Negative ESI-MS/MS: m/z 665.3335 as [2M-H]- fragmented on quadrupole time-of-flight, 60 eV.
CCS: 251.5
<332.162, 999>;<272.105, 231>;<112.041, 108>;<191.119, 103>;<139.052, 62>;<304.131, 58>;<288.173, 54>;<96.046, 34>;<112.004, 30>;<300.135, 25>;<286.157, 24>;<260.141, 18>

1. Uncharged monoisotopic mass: 333.1689
2. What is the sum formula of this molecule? C17H23N3O4
3. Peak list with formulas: 332.162 C17H22N3O4-; 272.105 C14H14N3O3-; 191.119 C11H15N2O-; 139.052 C6H7N2O2-; 112.041 C5H6NO2-
4. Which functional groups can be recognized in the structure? carboxylic acid, amide, methoxy, secondary amine, aniline nitrogen, benzene ring, piperazine
5. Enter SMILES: COc1ccccc1N1CCN(C(=O)C2CCC(C(=O)O)N2)CC1
